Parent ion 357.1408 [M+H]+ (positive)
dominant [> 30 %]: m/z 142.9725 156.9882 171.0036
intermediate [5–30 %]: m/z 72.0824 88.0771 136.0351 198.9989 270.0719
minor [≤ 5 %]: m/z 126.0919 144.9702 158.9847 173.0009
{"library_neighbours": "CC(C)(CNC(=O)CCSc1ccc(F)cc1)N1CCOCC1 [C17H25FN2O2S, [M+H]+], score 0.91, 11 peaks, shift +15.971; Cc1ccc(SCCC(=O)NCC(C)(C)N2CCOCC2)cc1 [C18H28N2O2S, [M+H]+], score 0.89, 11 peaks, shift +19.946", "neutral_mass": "356.1325", "candidate_formulas": "C17H25ClN2O2S (+2.8 ppm), C19H23ClF2O2 (-5.4 ppm), C19H26Cl2O2 (+7.1 ppm), C10H21F5N4O2S (+8.4 ppm), C11H24N4O7S (-8.6 ppm); 81 CHNOPSFCl formulas within 10 ppm", "formula": "C17H25ClN2O2S", "fragments": "198.9989 C9H8ClOS+; 171.0036 C8H8ClS+; 156.9882 C7H6ClS+; 142.9725 C6H4ClS+; 88.0771 C4H10NO+", "rdbe": "6", "smiles": "CC(C)(CNC(=O)CCSc1ccc(Cl)cc1)N1CCOCC1", "instrument": "Bruker timsTOF Pro 2", "collision_energy": "40 eV", "ccs": "180.1"}
